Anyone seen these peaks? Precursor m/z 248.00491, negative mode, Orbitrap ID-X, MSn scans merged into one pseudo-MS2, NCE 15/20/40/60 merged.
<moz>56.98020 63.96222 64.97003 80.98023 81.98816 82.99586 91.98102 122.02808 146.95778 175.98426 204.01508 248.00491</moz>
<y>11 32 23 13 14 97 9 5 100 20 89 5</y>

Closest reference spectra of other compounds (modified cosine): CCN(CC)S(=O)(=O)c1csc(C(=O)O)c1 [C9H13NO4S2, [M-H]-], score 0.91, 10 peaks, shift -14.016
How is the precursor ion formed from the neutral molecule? [M-H]-
exact_mass_neutral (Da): 249.0129
Based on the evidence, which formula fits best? C8H11NO4S2
Precursor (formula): C8H10NO4S2-
For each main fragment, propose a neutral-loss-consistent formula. 204.01508 C7H10NO2S2-; 175.98426 C5H6NO2S2-; 146.95778 C4H3O2S2-; 82.99586 C4H3S-; 81.98816 C4H2S-; 80.98023 C4HS-; 64.97003 HO2S-; 63.96222 O2S-
Predicted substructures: carboxylic acid; sulfonamide; thiophene
Can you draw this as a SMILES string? CCN(C)S(=O)(=O)c1csc(C(=O)O)c1
